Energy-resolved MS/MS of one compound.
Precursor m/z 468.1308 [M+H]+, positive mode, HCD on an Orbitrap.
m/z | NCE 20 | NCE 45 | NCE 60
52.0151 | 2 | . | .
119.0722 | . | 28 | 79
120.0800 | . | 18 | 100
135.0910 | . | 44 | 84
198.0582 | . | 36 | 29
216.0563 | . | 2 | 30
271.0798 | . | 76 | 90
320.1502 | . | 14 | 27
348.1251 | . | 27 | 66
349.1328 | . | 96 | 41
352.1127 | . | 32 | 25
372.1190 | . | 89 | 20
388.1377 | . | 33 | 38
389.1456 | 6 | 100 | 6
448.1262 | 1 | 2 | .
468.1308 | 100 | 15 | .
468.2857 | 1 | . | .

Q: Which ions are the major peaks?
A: 389.1456 C19H18F3N5O+, 388.1377 C19H17F3N5O+, 348.1251 C19H15FN5O+, 320.1502 C18H18N5O+, 198.0582 C9H12NO2S+
Q: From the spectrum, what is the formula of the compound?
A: C20H20F3N5O3S
Q: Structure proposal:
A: CN(c1cccc(CNc2nc(Nc3ccc(O)cc3)ncc2C(F)(F)F)c1)S(C)(=O)=O
